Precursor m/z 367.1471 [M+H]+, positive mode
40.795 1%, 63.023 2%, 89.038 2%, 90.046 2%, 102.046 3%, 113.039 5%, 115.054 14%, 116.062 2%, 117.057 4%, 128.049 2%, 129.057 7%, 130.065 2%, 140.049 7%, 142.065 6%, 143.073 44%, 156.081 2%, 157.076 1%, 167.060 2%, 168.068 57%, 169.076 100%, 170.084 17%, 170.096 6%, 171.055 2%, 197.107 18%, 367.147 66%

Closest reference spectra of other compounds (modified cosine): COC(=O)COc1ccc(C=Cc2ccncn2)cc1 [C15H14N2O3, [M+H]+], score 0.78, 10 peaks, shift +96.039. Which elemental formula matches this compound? C21H22N2O2S. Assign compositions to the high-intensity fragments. 197.107 C13H13N2+, 170.084 C11H10N2+, 169.076 C11H9N2+, 168.068 C11H8N2+, 140.049 C10H6N+. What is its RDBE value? 12. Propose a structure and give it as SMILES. Cc1ccc(S(=O)(=O)c2cnc3ccccc3c2N2CCCC2)cc1C. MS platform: Orbitrap ID-X, MSn scans merged into one pseudo-MS2. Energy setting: stepped or merged NCE 20/40/45/60.
